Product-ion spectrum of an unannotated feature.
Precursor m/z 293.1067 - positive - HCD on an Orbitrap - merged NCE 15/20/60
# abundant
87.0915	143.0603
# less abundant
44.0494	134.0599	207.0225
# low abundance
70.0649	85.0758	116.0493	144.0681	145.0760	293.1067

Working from [M+H]+: M = 293.1067 - 1.0073 = 292.0994 Da.
Of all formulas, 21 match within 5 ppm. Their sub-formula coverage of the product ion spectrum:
C13H16N4O2S +0.1 ppm, 100%
C21H12N2 -2.1 ppm, 92%
C8H11F3N8O -4.7 ppm, 94%
The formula C13H16N4O2S best accounts for the observed fragments, at +0.1 ppm and RDBE 8.
Sub-formulas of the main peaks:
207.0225 C9H7N2O2S+, loss of C4H10N2
145.0760 C9H9N2+, loss of C4H8N2O2S
143.0603 C9H7N2+, loss of C4H10N2O2S
87.0915 C4H11N2+, loss of C9H6N2O2S
44.0494 C2H6N+, loss of C11H11N3O2S
Each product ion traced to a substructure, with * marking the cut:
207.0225 *S(=O)(=O)Nc1cccc2cccnc12
145.0760 *Nc1cccc2cccnc12
143.0603 *Nc1cccc2cccnc12
87.0915 *N1CCNCC1
Identified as O=S(=O)(Nc1cccc2cccnc12)N1CCNCC1 (molecular formula C13H16N4O2S).
